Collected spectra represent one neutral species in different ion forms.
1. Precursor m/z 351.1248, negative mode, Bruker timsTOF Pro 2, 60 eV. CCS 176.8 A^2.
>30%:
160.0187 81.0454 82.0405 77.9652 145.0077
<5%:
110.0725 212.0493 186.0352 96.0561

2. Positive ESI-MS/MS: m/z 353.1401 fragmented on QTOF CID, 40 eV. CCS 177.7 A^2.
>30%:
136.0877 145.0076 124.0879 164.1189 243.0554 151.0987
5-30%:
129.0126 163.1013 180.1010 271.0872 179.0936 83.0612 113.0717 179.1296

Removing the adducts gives 352.1321 from 351.1248 as [M-H]-; 352.1328 from 353.1401 as [M+H]+.
{"formula": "C14H20N6O3S", "fragments": "from the [M+H]+ precursor, 243.0554 C8H11N4O3S+, 164.1189 C9H14N3+, 145.0076 C4H5N2O2S+, 136.0877 C7H10N3+, 124.0879 C6H10N3+", "smiles": "CCn1nccc1N1CCCC(NS(=O)(=O)c2ccnn2C)C1=O"}
